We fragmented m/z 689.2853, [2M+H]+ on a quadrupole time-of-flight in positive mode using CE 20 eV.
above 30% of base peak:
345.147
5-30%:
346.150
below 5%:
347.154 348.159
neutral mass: 344.1386
formula: C19H16N6O
